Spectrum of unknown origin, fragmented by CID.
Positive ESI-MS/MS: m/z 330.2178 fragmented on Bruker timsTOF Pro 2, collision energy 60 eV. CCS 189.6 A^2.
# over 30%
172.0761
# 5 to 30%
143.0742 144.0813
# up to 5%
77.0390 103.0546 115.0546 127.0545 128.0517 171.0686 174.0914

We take [M+H]+, so the intact neutral weighs 330.2178 - 1.0073 = 329.2105 Da.
10 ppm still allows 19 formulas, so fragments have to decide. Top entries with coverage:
C19H27N3O2 +0.6 ppm, 91%
C9H25F2N9O2 +1.8 ppm, 90%
C15H23N9 +8.8 ppm, 20%
Formula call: C19H27N3O2 | +0.6 ppm | RDBE 8
Formulas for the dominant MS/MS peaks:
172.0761 C11H10NO+, loss of C8H18N2O
144.0813 C10H10N+, loss of C9H18N2O2
143.0742 C10H9N+, loss of C9H19N2O2
128.0517 C9H6N+, loss of C10H22N2O2
Fragment-to-structure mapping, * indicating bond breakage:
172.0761 *Cc1ccc(O)c2nc(C)ccc12
144.0813 *c1ccc(*)c2nc(C)ccc12
143.0742 *c1ccc(*)c2nc(C)ccc12
All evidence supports C19H27N3O2 with the connectivity CCC(O)CN1CCN(Cc2ccc(O)c3nc(C)ccc23)CC1.
